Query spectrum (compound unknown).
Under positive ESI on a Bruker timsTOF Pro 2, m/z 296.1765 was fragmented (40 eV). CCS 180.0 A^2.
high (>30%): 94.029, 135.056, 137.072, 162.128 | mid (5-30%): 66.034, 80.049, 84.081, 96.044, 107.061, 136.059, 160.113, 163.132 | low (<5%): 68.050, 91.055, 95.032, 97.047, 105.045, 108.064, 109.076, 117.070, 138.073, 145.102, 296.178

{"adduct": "[M+H]+", "formula": "C18H21N3O", "smiles": "Cc1ncc(C(=O)N2CCC(c3ccccc3)CC2)c(C)n1"}
